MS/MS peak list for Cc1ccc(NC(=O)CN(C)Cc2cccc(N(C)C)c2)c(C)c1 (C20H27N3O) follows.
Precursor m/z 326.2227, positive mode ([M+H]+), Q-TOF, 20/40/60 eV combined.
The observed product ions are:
77.039; 63 C6H5+
91.055; 191 C7H7+
93.071; 62 C7H9+
118.066; 77 C8H8N+
119.074; 84 C8H9N+
134.097; 1000 C9H12N+
177.139; 119 C11H17N2+
326.223; 173 C20H28N3O+
CCS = 183.9
